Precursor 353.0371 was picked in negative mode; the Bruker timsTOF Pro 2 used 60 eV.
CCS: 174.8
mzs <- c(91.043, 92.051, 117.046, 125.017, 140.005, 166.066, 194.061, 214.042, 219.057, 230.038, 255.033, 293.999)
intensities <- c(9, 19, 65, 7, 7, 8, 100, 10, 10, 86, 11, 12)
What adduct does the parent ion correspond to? [M-H]-. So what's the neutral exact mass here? 354.0441. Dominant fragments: 293.999 C13H9ClNO3S-; 117.046 C7H5N2-; 92.051 C6H6N-. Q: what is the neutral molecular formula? C15H15ClN2O4S. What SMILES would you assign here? COc1cc(C)c(Cl)cc1S(=O)(=O)Nc1ccccc1C(N)=O.
